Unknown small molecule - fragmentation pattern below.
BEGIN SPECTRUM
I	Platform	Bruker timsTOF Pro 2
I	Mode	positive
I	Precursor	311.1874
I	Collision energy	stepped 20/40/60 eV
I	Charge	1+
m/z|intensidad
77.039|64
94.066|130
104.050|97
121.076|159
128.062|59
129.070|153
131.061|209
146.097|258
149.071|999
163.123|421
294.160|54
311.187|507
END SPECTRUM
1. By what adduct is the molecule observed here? [M+H]+
2. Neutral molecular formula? C18H22N4O
3. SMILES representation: CC(C)c1ncncc1C(=O)N1CC(N)C(c2ccccc2)C1
